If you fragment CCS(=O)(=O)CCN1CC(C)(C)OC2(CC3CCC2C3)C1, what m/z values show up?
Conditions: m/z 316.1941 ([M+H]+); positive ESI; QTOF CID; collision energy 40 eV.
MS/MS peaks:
79.055: 32 C6H7+
107.086: 19 C8H11+
136.113: 31 C9H14N+
148.113: 30 C10H14N+
164.144: 23 C11H18N+
177.152: 56 C12H19N+
192.106: 69 C8H18NO2S+
214.091: 32 C10H16NO2S+
244.137: 30 C12H22NO2S+
270.153: 100 C14H24NO2S+
298.185: 72 C16H28NO2S+
316.195: 40 C16H30NO3S+
